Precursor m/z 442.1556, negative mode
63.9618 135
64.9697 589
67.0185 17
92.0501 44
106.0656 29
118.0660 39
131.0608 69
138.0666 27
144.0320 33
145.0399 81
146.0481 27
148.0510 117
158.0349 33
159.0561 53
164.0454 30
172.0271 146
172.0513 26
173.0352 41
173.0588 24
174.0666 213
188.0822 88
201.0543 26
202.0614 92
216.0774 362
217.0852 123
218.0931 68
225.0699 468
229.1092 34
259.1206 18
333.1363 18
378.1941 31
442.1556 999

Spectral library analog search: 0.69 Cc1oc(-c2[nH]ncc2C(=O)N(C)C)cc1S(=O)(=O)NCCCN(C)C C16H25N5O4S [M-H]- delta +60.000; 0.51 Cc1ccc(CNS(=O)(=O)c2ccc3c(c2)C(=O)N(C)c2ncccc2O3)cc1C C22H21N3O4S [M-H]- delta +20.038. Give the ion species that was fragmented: [M-H]-. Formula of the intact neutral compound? C21H25N5O4S. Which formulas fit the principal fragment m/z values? 225.0699 C10H13N2O2S-; 131.0608 C8H7N2-; 92.0501 C6H6N-; 64.9697 HO2S-; 63.9618 O2S-. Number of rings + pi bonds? 12. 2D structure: Cc1oc(-c2[nH]ncc2C(=O)N(C)C)cc1S(=O)(=O)N1CCN(c2ccccc2)CC1. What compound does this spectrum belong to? N,N-DIMETHYL-5-{5-METHYL-4-[(4-PHENYLPIPERAZIN-1-YL)SULFONYL]FURAN-2-YL}-1H-PYRAZOLE-4-CARBOXAMIDE. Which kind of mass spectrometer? Orbitrap ID-X. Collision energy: stepped or merged NCE 20/45/60.
